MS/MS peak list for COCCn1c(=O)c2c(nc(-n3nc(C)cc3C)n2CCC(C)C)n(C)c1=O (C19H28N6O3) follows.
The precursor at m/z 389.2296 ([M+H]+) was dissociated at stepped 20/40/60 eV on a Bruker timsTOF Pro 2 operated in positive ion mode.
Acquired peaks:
strong (>30%): 357.2056 287.1267
medium (5-30%): 389.2312 190.1096 163.0985
weak (<5%): 260.1161 246.1011 245.1158 243.1364 218.1047 216.1230 215.1056 202.1095 177.0778 149.0827 134.0719 107.0608
